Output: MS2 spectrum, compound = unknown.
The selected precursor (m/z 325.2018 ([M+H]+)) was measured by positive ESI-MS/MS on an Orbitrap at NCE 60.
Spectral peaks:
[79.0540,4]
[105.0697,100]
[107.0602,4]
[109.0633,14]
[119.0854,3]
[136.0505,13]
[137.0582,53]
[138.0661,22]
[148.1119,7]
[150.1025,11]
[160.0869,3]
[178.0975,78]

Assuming [M+H]+, subtracting the adduct gives 325.2018 - 1.0073 = 324.1945 Da for the neutral.
5 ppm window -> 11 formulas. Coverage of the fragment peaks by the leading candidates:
C19H32S2 -0.1 ppm, 34%
C19H24N4O -1.5 ppm, 100%
C18H28O5 +2.6 ppm, 34%
C12H21FN10 +3.3 ppm, 47%
Anyone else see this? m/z 178.0975 fits C9H12N3O+ from C19H24N4O but nothing from C12H21FN10.
Final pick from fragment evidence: C19H24N4O, at -1.5 ppm, RDBE 10.
Assign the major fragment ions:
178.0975 C9H12N3O+, loss of C10H13N
138.0661 C6H8N3O+, loss of C13H17N
137.0582 C6H7N3O+, loss of C13H18N
109.0633 C5H7N3+, loss of C14H18NO
105.0697 C8H9+, loss of C11H16N4O
Thus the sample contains 1-cyclopropyl-3-[4-(2-phenylethyl)piperazin-1-yl]-1,2-dihydropyrazin-2-one (C19H24N4O), drawn as O=c1c(N2CCN(CCc3ccccc3)CC2)nccn1C1CC1.
